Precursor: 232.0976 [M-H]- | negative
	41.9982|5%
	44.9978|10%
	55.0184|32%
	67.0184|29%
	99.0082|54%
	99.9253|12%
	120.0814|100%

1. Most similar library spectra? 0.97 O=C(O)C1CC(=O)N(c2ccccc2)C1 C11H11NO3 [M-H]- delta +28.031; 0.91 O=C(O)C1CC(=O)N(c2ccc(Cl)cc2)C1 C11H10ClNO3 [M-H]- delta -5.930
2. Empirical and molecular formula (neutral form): C13H15NO3
3. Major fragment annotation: 120.0814 C8H10N-; 99.0082 C4H3O3-; 67.0184 C4H3O-; 55.0184 C3H3O-; 44.9978 CHO2-
4. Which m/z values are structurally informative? 41.9982 = cyanate
5. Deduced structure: Cc1ccc(N2CC(C(=O)O)CC2=O)cc1C
6. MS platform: Orbitrap ID-X
7. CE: NCE 60%
